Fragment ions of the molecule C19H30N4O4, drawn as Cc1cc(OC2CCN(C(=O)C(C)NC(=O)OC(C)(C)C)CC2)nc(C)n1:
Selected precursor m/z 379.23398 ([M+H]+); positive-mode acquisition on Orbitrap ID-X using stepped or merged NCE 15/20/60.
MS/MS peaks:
tall (30-100%) | 84.08087, 125.07105, 155.11782, 279.18164
medium (5-30%) | 44.04959, 84.04456, 88.03951
